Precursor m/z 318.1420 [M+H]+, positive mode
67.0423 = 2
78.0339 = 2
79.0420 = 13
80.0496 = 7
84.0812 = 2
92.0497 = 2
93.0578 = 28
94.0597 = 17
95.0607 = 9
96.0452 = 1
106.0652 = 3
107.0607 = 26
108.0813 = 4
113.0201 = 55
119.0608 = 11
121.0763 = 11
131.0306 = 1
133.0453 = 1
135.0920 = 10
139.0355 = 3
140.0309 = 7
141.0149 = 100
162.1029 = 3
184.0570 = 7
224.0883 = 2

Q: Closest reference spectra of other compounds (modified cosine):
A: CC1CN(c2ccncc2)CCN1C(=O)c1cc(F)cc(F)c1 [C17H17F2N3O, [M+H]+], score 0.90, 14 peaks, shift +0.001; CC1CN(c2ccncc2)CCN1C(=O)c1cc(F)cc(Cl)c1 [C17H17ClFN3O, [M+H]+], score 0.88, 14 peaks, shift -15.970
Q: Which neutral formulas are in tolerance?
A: C12H15N9O2 (-0.5 ppm), C17H17F2N3O (+2.4 ppm), C9H24FN5O2S2 (-2.6 ppm), C9H21F2N5O3S (+4.4 ppm), C10H22F2N3O4P (+9.9 ppm); 38 CHNOPSFCl formulas within 10 ppm
Q: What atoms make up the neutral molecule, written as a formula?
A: C17H17F2N3O
Q: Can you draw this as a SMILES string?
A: CC1CN(c2ccncc2)CCN1C(=O)c1ccc(F)c(F)c1
Q: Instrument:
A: Bruker timsTOF Pro 2
Q: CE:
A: 60 eV
Q: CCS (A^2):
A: 175.9
